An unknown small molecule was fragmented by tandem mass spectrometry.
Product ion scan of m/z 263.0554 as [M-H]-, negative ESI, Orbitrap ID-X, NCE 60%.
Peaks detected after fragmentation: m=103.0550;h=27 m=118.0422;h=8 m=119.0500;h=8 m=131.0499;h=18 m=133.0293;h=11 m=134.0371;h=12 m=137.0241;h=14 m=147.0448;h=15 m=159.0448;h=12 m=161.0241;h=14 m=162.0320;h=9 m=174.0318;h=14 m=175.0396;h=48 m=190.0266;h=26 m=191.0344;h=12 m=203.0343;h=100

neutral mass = 264.0634
precursor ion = C13H11O6-
fragments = 203.0343 C11H7O4-; 190.0266 C10H6O4-; 175.0396 C10H7O3-
formula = C13H12O6
rdbe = 8
class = Organoheterocyclic compounds > Benzopyrans > 1-benzopyrans
np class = Polyketides; Chromanes
groups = phenol, alcohol, benzene ring
smiles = CC1(O)Cc2oc3cc(O)c(O)cc3c(=O)c2CO1
name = Penialidin F
reported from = Penicillium simplicissimum, Penicillium janthinellum, Penicillium ianthinellum
